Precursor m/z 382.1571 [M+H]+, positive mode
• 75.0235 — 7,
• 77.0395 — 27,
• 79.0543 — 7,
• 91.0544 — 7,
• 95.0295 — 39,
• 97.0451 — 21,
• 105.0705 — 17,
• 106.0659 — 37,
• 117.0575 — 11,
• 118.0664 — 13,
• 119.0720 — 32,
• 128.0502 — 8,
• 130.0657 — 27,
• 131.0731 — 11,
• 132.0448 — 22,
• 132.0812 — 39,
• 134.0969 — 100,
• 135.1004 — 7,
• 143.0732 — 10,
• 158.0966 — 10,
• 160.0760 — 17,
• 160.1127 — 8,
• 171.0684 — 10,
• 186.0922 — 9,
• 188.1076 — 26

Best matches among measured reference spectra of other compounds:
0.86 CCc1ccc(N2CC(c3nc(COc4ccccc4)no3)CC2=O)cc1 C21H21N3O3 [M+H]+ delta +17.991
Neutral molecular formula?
C21H20FN3O3
What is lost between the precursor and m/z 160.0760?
C11H11FN2O2
Diagnostic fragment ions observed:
91.0544 = benzyl/tropylium
Structure, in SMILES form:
CCc1ccc(N2CC(c3nc(COc4ccccc4F)no3)CC2=O)cc1
Instrument:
Bruker timsTOF Pro 2
Collision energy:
60 eV
CCS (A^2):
189.3
